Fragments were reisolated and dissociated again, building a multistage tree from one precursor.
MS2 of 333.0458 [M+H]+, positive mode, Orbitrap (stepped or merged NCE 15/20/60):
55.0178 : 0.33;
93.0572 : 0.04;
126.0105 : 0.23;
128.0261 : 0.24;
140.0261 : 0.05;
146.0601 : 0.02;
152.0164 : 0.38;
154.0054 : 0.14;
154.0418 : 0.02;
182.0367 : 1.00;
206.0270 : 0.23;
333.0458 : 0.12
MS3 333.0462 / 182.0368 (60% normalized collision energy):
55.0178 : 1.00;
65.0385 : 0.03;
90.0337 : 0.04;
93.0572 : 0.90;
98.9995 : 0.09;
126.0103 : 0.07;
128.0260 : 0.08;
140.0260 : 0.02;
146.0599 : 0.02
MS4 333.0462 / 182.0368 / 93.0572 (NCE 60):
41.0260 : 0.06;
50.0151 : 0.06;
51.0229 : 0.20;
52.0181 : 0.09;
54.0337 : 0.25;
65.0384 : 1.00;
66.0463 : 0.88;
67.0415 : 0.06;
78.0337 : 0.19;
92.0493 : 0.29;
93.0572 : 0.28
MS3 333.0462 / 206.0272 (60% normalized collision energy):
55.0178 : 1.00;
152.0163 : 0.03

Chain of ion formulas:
C16H14ClN2O2S+, minus C7H5NOS gives C9H9ClNO+, minus C3H2ClO gives C6H7N+
C16H14ClN2O2S+, minus C6H6ClN gives C10H8NO2S+
FORMULA	C16H13ClN2O2S
SMILES	O=C(CCSc1nc2ccccc2o1)Nc1ccccc1Cl
NAME	3-(1,3-benzoxazol-2-ylsulfanyl)-N-(2-chlorophenyl)propanamide
